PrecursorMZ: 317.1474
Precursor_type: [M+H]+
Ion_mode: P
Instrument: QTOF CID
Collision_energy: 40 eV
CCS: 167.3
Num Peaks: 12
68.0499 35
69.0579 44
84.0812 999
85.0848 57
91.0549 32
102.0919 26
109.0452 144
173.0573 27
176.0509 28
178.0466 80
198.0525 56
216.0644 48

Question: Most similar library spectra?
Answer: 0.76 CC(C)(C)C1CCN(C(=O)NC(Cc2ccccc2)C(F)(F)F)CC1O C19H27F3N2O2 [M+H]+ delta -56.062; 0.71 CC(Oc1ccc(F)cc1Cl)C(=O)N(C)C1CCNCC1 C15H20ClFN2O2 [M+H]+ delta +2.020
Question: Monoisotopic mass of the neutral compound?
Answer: 316.1399
Question: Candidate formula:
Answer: C15H19F3N2O2
Question: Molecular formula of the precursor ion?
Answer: C15H20F3N2O2+
Question: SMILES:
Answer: CCC1(O)CN(C(=O)NC(Cc2ccccc2)C(F)(F)F)C1
